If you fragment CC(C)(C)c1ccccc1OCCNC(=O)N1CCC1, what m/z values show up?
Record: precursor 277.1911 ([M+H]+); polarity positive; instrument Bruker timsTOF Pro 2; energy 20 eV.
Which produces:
84.0457(10) = C4H6NO+, 99.0565(7) = C4H7N2O+, 127.0875(100) = C6H11N2O+, 221.1292(88) = C12H17N2O2+, 277.1921(9) = C16H25N2O2+
Collision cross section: 170.5
